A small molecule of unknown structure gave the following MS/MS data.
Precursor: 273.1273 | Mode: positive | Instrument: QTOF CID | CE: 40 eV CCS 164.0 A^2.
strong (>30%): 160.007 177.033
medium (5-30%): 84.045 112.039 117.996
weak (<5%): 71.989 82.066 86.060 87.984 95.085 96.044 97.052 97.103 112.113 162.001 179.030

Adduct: [M+H]+
Neutral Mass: 272.1195
Precursor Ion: C12H21N2O3S+
Formula: C12H20N2O3S
Groups: sulfonamide
Name: 3,5-dimethyl-N-(4-methylcyclohexyl)-1,2-oxazole-4-sulfonamide
Smiles: Cc1noc(C)c1S(=O)(=O)NC1CCC(C)CC1
